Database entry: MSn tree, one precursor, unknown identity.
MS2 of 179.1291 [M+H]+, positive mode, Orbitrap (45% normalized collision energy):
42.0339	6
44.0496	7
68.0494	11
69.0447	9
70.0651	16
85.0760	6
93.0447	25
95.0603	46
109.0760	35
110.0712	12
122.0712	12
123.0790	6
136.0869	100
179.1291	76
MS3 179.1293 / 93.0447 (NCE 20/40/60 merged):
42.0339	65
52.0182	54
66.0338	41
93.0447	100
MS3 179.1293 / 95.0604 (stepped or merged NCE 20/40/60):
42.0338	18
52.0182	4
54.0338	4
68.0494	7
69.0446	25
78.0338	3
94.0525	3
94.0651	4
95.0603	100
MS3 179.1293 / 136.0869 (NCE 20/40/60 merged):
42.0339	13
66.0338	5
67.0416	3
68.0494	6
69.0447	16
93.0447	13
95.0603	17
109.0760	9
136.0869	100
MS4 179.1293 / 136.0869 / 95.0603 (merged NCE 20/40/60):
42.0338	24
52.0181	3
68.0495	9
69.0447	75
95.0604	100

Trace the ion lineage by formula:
C9H15N4+, minus C4H10N2 gives C5H5N2+
C9H15N4+, minus C4H8N2 gives C5H7N2+
C9H15N4+, minus C2H5N gives C7H10N3+, minus C2H3N gives C5H7N2+
Q: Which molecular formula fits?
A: C9H14N4
Q: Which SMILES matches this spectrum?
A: Cc1nccc(N2CCNCC2)n1
